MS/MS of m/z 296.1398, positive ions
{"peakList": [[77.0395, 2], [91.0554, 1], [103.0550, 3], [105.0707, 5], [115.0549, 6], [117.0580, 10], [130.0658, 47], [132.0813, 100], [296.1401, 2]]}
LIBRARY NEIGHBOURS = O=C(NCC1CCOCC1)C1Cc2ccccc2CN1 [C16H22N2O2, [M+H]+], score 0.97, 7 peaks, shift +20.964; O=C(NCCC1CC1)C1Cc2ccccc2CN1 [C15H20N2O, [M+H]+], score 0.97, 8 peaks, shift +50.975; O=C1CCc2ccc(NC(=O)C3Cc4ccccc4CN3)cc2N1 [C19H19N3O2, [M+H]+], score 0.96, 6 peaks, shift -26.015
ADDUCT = [M+H]+
FORMULA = C17H17N3O2
RDBE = 11
SMILES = NC(=O)c1ccc(NC(=O)C2Cc3ccccc3CN2)cc1
INSTRUMENT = Bruker timsTOF Pro 2
COLLISION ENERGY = stepped 20/40/60 eV
CCS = 179.2
